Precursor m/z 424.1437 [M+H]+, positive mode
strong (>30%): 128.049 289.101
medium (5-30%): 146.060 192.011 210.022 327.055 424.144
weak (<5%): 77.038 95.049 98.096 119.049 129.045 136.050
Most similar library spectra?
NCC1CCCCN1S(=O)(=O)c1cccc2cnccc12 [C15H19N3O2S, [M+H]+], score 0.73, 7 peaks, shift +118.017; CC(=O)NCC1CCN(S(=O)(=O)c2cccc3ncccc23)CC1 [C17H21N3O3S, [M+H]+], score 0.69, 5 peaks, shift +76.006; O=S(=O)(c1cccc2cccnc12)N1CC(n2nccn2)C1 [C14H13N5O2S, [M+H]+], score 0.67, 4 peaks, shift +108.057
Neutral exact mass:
423.1365
Formula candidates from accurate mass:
C21H21N5O3S (-0.2 ppm), C17H30Cl2F3NOS (-3.1 ppm), C18H27F2NO4S2 (+3.5 ppm), C19H26N3O4PS (-4.1 ppm); 89 CHNOPSFCl formulas within 5 ppm
What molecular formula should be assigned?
C21H21N5O3S
Fragment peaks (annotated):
289.101 C15H17N2O2S+, 192.011 C9H6NO2S+, 136.050 C6H6N3O+, 128.049 C9H6N+, 98.096 C6H12N+
Anything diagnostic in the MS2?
77.038 = phenyl
Functional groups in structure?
sulfonamide, benzene ring, pyridine, piperidine, imidazole
Give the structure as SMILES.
O=S(=O)(c1cccc2cccnc12)N1CCC(COc2ccc3nccn3n2)CC1
Instrument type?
Orbitrap ID-X, MSn scans merged into one pseudo-MS2
Energy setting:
NCE 20/30/40/60 merged
